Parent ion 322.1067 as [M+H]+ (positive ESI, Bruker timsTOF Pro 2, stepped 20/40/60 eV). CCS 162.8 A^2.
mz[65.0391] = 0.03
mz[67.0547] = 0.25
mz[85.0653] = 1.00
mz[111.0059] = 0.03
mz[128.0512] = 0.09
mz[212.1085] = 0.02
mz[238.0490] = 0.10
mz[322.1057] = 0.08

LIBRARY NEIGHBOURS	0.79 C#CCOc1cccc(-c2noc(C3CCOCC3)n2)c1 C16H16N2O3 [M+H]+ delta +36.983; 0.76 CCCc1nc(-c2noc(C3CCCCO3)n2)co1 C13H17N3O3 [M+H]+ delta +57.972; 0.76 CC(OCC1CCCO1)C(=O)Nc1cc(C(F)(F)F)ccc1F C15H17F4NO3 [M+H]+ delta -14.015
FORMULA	C14H15F4NO3
FRAGMENTS	238.0490 C9H8F4NO2+, 85.0653 C5H9O+, 67.0547 C5H7+, 65.0391 C5H5+
GROUPS	amide, benzene ring, trifluoromethyl, aryl fluoride
SMILES	O=C(CC(F)(F)F)Nc1cc(F)ccc1OCC1CCCO1
